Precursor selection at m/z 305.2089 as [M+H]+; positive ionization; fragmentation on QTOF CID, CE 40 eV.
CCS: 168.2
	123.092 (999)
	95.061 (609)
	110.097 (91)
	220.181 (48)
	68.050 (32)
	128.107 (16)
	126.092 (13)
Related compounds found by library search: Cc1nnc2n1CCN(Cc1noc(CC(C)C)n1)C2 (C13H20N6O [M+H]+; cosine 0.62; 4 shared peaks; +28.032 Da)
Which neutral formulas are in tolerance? C15H24N6O (+1.5 ppm), C10H24F4N6 (+5.8 ppm), C12H28N6OS (-9.6 ppm); 13 CHNOPSFCl formulas within 10 ppm
Composition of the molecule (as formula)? C15H24N6O
Precursor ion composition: C15H25N6O+
Key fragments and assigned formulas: 220.181 C13H22N3+, 123.092 C7H11N2+, 110.097 C7H12N+, 95.061 C5H7N2+, 68.050 C4H6N+
Output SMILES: C1CN(CCc2cnn(CC)c2)CC(O)(Cn2ccnn2)C1
